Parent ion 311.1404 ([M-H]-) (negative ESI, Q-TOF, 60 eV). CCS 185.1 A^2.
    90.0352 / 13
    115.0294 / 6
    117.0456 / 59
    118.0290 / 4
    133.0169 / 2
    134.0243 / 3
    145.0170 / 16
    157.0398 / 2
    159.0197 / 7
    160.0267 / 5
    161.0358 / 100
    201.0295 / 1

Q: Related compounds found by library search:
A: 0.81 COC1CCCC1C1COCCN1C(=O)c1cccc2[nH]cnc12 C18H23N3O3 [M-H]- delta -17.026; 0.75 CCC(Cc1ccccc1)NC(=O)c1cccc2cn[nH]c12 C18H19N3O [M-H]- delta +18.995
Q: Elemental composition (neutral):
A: C18H20N2O3
Q: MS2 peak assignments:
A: 161.0358 C8H5N2O2-, 145.0170 C8H3NO2-, 117.0456 C7H5N2-
Q: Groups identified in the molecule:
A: amide, imide, benzene ring
Q: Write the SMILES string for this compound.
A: CC(C)=CC1C(C(=O)Nc2ccc3c(c2)C(=O)NC3=O)C1(C)C
